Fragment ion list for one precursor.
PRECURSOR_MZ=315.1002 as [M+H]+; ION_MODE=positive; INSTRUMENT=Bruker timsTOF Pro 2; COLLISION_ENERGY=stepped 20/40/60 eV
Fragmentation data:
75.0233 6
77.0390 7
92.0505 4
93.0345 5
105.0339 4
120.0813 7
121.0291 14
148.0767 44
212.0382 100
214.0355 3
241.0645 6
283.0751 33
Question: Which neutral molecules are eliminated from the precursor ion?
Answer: CH4O (methanol) to 283.0751
Question: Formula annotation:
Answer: C13H18N2O5S
Question: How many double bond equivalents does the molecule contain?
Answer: 6
Question: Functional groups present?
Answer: ester; amide; methoxy; sulfonamide; benzene ring
Question: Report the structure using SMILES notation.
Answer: CCNS(=O)(=O)c1ccc(C(=O)NCCC(=O)OC)cc1
